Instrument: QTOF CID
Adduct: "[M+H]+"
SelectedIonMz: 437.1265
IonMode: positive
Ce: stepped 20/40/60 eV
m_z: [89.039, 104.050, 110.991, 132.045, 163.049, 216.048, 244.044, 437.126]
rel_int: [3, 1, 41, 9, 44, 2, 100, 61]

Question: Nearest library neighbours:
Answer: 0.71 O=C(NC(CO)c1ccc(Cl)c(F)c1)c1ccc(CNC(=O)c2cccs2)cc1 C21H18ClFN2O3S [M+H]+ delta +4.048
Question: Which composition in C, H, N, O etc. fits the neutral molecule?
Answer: C20H19F3N4O2S
Question: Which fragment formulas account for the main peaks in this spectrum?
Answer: 244.044 C13H10NO2S+, 163.049 C6H6F3N2+
Question: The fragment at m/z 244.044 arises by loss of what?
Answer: C7H10F3N3
Question: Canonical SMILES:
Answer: C(=O)(c1ccc(CNC(=O)c2cccs2)cc1)N(C)Cc1nccn1CC(F)(F)F
